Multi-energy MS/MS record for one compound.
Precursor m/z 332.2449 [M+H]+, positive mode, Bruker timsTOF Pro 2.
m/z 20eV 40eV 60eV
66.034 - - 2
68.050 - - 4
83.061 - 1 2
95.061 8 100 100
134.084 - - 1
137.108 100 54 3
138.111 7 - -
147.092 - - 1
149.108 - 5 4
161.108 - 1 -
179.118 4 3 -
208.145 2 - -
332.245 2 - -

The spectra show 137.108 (C8H13N2+) as the strongest signal at low energy, with 95.061 (C5H7N2+) taking its place at high energy.
Fragments: 137.108 C8H13N2+, 95.061 C5H7N2+
Formula: C18H29N5O
Smiles: Cc1nn(C(C)C)cc1CNC(c1nccn1C)C1CCOCC1
